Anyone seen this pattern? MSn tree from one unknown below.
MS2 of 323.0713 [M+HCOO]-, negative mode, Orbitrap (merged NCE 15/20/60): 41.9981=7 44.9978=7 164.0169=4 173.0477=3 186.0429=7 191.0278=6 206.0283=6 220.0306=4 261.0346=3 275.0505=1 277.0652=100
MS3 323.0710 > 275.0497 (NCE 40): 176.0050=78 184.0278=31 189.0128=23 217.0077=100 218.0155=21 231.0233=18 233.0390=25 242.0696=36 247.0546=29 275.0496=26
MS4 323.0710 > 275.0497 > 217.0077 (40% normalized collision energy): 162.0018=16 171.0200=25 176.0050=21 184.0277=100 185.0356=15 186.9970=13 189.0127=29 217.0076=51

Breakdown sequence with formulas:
C14H15N2O5S- -(CH4O2)-> C13H11N2O3S- -(C3H6O)-> C10H5N2O2S-
What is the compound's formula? C13H14N2O3S. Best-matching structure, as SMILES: CC1(O)CN(C(=O)c2ccc3c(c2)NC(=O)CS3)C1.
